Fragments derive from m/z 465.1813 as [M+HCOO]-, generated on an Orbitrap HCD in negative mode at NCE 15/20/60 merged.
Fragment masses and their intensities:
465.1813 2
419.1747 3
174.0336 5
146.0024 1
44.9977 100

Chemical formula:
C20H28N4O4S
Which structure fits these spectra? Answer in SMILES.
c1(CNC(=O)C2CCN(S(=O)(=O)c3cn(CC)cn3)CC2)ccc(OCC)cc1
Compound:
N-[(4-ETHOXYPHENYL)METHYL]-1-[(1-ETHYL-1H-IMIDAZOL-4-YL)SULFONYL]PIPERIDINE-4-CARBOXAMIDE
